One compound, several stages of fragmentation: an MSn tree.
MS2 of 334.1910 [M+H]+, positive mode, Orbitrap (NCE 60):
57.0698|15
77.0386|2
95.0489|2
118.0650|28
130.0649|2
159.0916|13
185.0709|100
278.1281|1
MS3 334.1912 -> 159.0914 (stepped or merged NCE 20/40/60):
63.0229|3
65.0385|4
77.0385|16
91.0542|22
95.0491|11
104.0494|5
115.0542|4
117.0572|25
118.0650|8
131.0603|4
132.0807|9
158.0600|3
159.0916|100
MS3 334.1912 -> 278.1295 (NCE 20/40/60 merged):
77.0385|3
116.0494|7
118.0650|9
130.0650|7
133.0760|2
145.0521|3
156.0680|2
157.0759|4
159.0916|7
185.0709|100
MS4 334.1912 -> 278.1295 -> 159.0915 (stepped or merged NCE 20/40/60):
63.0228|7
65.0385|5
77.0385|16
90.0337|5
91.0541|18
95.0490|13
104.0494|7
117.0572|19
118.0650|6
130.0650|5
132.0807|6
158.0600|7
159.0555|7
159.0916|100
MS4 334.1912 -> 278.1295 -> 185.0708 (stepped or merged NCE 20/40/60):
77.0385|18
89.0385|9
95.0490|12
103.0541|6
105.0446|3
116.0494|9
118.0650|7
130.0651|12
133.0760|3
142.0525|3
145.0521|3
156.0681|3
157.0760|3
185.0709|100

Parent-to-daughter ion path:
C21H24N3O+ -(C11H13NO)-> C10H11N2+
C21H24N3O+ -(C4H8)-> C17H16N3O+ -(C7H5NO)-> C10H11N2+
C21H24N3O+ -(C4H8)-> C17H16N3O+ -(C6H7N)-> C11H9N2O+
{"formula": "C21H23N3O", "smiles": "Cc1c(C(=O)Nc2ccc(C(C)(C)C)cc2)cnn1-c1ccccc1", "name": "N-(4-tert-butylphenyl)-5-methyl-1-phenylpyrazole-4-carboxamide"}
